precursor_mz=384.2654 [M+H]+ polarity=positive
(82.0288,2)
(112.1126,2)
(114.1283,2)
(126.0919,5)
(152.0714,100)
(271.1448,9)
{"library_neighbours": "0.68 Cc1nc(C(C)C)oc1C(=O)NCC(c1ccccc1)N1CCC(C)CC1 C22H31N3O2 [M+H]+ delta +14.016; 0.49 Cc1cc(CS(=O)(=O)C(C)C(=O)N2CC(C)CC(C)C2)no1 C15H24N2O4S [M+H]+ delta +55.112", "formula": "C23H33N3O2", "fragments": "271.1448 C16H19N2O2+; 152.0714 C8H10NO2+; 126.0919 C7H12NO+", "rdbe": "9", "groups": "amide; tertiary amine; benzene ring; piperidine", "smiles": "Cc1noc(C(C)C)c1C(=O)NCc1ccc(CN2CC(C)CC(C)C2)cc1", "instrument": "Bruker timsTOF Pro 2", "collision_energy": "40 eV", "ccs": "204.0"}
